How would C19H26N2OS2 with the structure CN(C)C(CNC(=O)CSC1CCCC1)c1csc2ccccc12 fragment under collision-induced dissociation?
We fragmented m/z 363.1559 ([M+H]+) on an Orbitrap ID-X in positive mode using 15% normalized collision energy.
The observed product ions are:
176.053 | 10 (C10H10NS+)
250.036 | 5 (C12H12NOS2+)
300.088 | 5 (C17H18NS2+)
318.098 | 100 (C17H20NOS2+)
363.156 | 27 (C19H27N2OS2+)
